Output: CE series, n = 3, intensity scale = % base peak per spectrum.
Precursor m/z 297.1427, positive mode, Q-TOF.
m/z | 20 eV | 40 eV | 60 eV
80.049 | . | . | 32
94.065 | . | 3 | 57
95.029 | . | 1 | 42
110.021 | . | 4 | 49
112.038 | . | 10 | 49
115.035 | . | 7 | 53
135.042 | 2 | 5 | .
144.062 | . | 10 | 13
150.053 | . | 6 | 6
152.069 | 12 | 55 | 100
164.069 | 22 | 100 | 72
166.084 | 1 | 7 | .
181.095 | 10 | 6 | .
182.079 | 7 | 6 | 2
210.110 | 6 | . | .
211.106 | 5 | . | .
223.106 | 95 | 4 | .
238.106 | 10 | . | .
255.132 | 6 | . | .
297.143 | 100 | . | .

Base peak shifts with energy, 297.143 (C12H20F3N2O3+) first, then 152.069 (C6H9F3N+) at the top of the ramp.
1. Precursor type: [M+H]+
2. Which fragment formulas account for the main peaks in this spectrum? 223.106 C9H14F3N2O+, 181.095 C7H12F3N2+, 164.069 C7H9F3N+, 152.069 C6H9F3N+, 144.062 C7H8F2N+, 115.035 C6H5F2+, 112.038 C3H5F3N+, 110.021 C3H3F3N+
3. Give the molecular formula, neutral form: C12H19F3N2O3
4. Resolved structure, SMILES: CCOCC(=O)N1CC(NC(C)=O)CCC1C(F)(F)F
